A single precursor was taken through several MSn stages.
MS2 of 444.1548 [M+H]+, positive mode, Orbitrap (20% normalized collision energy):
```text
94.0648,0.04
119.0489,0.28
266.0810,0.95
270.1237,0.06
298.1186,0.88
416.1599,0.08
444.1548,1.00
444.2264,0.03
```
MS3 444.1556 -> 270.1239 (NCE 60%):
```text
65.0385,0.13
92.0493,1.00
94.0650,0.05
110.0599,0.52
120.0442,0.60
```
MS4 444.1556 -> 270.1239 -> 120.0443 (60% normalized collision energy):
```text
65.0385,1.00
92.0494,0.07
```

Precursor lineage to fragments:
C25H22N3O5+ -(C10H6O3)-> C15H16N3O2+ -(C8H10N2O)-> C7H6NO+
FORMULA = C25H21N3O5
SMILES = CC1Oc2ccc(NC(=O)c3cccc(NC(=O)C4Cc5ccccc5O4)c3)cc2NC1=O
